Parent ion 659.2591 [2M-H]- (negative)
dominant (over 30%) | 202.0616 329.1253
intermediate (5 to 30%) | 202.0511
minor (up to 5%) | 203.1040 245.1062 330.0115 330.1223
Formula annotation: C16H18N4O4
Fragment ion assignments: 329.1253 C16H17N4O4-; 202.0511 C11H8NO3-
Substructure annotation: carboxylic acid; amide; benzene ring; morpholine
Top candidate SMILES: O=C(O)CC1CN(C(=O)c2ccccc2Cn2cncn2)CCO1
Instrument: Bruker timsTOF Pro 2
Which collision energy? 40 eV
Collision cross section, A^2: 252.4
